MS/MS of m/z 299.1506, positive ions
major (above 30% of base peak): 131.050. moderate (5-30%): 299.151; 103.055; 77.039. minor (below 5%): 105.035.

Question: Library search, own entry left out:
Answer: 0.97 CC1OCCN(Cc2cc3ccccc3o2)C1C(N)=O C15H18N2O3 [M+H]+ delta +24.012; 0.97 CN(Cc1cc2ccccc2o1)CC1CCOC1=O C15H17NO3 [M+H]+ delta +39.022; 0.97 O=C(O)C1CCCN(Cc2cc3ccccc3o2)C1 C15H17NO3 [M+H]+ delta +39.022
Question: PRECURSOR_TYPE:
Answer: [M+H]+
Question: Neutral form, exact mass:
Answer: 298.1430
Question: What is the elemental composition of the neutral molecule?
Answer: C16H18N4O2
Question: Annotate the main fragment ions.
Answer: 131.050 C9H7O+; 103.055 C8H7+; 77.039 C6H5+
Question: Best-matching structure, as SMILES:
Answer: Cn1cnnc1C1CN(Cc2cc3ccccc3o2)CCO1
Question: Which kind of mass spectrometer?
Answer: Bruker timsTOF Pro 2
Question: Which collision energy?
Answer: 20/40/60 eV combined
Question: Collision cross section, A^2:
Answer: 167.6
